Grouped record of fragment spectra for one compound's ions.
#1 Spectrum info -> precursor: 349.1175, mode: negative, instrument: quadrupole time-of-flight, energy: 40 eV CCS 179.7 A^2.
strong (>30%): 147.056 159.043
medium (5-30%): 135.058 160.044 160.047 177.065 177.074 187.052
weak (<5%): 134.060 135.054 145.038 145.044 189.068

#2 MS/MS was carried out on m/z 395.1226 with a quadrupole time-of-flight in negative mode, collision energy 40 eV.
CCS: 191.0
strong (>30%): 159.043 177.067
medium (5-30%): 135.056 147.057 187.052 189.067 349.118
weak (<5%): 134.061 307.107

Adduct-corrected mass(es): 350.1248 from 349.1175 as [M-H]-, 350.1244 from 395.1226 as [M+HCOO]-.
FORMULA	C18H17F3N2O2
FRAGMENTS	from the [M+HCOO]- precursor, 349.118 C18H16F3N2O2-, 189.067 C10H9N2O2-, 177.067 C9H9N2O2-, 159.043 C8H6F3-, 147.057 C8H7N2O-
SMILES	CC(=O)Nc1cccc(C(=O)NCCc2ccc(C(F)(F)F)cc2)c1
NAME	3-acetamido-N-{2-[4-(trifluoromethyl)phenyl]ethyl}benzamide
